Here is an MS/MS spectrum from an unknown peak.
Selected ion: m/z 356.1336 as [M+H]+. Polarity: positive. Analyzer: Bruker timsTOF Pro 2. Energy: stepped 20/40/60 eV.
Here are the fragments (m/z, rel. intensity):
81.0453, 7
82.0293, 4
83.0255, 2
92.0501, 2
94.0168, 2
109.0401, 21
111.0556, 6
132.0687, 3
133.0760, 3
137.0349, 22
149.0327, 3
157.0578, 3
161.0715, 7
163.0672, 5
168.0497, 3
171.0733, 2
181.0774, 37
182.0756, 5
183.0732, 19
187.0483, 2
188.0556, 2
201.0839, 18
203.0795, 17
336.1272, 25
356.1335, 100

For [M+H]+ the neutral molecule weighs 356.1336 - 1.0073 = 355.1263.
formula_candidates=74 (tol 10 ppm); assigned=C15H16F3N5O2; error=+2.0 ppm; rdbe=9
Annotated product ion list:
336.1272 C15H16F2N5O2+, loss of hydrogen fluoride (FH)
203.0795 C9H10F3N2+, loss of C6H7N3O2
183.0732 C9H9F2N2+, loss of C6H8FN3O2
161.0715 C9H9N2O+, loss of C6H8F3N3O
137.0349 C6H5N2O2+, loss of C9H12F3N3
111.0556 C5H7N2O+, loss of C10H10F3N3O
109.0401 C5H5N2O+, loss of C10H12F3N3O
Each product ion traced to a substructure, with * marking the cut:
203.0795 *CCCC(C*)c1ncc(C(F)(F)F)[nH]1
137.0349 *C(=O)c1ccc(OC)nn1
111.0556 *c1ccc(OC)nn1
109.0401 *c1ccc(OC)nn1
Solution: 3-methoxy-6-{3-[5-(trifluoromethyl)-1H-imidazol-2-yl]piperidine-1-carbonyl}pyridazine (C15H16F3N5O2), SMILES COc1ccc(C(=O)N2CCCC(c3ncc(C(F)(F)F)[nH]3)C2)nn1.
